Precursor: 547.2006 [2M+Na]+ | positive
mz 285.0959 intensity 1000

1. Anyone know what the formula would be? C12H14N4O3
2. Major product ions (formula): 285.0959 C12H14N4NaO3+
3. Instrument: Bruker timsTOF Pro 2
4. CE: 40 eV
5. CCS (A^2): 233.8
